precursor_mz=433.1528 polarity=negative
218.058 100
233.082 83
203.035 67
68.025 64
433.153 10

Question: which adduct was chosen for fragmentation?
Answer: [M-H]-
Question: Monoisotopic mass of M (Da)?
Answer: 434.1590
Question: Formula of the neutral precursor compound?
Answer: C23H22N4O5
Question: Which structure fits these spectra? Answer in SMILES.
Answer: COc1cc(OC)c2c(C)c(CC(=O)Nc3ccc(Cn4cncn4)cc3)c(=O)oc2c1
Question: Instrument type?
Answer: Orbitrap ID-X
Question: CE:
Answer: merged NCE 20/30/60
